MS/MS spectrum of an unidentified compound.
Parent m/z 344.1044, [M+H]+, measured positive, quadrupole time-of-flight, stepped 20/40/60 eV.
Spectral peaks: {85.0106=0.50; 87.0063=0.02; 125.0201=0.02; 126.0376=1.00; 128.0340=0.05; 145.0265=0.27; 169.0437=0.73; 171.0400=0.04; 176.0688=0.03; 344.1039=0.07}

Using [M+H]+, the arithmetic 344.1044 - 1.0073 gives 343.0971 Da for M.
Accurate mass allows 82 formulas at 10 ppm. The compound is C15H16F3N3OS (+1.5 ppm, 8 rings plus double bonds).
Consistent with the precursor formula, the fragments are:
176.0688 C8H9F3N+, loss of C7H8N2OS
169.0437 C7H9N2OS+, loss of C8H8F3N
145.0265 C7H4F3+, loss of C8H13N3OS
126.0376 C6H8NS+, loss of C9H9F3N2O
Formula C15H16F3N3OS - structure CN(Cc1cc(F)c(F)c(F)c1)C(=O)NCc1nc(C)sc1C.
